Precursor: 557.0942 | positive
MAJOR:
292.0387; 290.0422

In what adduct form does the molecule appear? [2M+Na]+
What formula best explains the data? C10H10ClN5O2
Instrument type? Bruker timsTOF Pro 2
Collision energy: 20 eV
CCS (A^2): 245.9
